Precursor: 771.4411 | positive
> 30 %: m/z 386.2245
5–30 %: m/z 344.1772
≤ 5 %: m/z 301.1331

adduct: [2M+H]+
formula: C22H28FN3O2
groups: amide; methoxy; tertiary amine; aniline nitrogen; benzene ring; piperazine; aryl fluoride
name: 2-fluoro-4-methoxy-N-{3-methyl-5-[4-(propan-2-yl)piperazin-1-yl]phenyl}benzamide
smiles: COc1ccc(C(=O)Nc2cc(C)cc(N3CCN(C(C)C)CC3)c2)c(F)c1
instrument: Bruker timsTOF Pro 2
collision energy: stepped 20/40/60 eV
ccs: 287.2
